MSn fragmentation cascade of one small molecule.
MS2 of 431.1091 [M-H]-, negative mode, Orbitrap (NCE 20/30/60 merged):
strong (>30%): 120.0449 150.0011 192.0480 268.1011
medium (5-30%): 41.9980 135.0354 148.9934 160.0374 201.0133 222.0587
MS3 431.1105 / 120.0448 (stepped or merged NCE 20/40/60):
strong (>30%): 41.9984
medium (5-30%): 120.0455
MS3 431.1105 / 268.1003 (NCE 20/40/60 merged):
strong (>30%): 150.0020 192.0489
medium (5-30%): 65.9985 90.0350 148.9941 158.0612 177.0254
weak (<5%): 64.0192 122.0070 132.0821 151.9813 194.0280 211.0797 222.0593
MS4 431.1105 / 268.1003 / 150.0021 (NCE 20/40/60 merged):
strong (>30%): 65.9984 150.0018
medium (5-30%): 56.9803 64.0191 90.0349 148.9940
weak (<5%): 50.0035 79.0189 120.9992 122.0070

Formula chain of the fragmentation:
C21H23N2O4S2-, minus C14H17NO3S2 gives C7H6NO-
C21H23N2O4S2-, minus C8H5NOS gives C13H18NO3S-, minus C6H14O2 gives C7H4NOS-
FORMULA: C21H24N2O4S2
SMILES: c1(C(=O)NC(=S)Nc2sc3c(c2C(=O)OCC)CC(C(C)C)OC3)ccccc1
